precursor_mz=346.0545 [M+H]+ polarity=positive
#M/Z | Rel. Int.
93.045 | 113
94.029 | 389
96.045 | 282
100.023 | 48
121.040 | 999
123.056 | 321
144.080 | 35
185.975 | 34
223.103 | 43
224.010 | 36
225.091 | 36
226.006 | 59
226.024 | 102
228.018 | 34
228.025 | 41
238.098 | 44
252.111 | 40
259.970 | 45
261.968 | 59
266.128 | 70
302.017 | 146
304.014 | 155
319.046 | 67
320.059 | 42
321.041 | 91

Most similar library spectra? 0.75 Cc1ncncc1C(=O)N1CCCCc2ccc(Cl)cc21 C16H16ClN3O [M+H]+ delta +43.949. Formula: C16H16BrN3O. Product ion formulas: 226.024 C10H13BrN+, 123.056 C6H7N2O+, 121.040 C6H5N2O+, 96.045 C5H6NO+, 93.045 C5H5N2+. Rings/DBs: 10. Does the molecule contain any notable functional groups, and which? amide, benzene ring, pyrimidine, aryl bromide. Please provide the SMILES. Cc1ncncc1C(=O)N1CCCCc2cc(Br)ccc21. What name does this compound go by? 7-bromo-1-(4-methylpyrimidine-5-carbonyl)-2,3,4,5-tetrahydro-1H-1-benzazepine. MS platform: Bruker timsTOF Pro 2. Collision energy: 40 eV. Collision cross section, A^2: 173.6.
